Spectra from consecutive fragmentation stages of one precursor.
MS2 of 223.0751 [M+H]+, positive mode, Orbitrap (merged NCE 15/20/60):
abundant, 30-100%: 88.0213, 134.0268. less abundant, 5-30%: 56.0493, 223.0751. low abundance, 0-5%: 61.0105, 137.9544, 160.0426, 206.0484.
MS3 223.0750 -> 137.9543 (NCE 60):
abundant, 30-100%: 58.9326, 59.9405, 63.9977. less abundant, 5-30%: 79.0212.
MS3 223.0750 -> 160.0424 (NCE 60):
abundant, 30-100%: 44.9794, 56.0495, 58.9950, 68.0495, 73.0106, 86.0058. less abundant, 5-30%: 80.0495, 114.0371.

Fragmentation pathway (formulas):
C7H15N2O4S+ -(CH5NO2)-> C6H10NO2S+
{"formula": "C7H14N2O4S", "class": "Amino acids, peptides, and analogues", "smiles": "NC(CCSCC(N)C(=O)O)C(=O)O", "name": "L-cystathionine"}
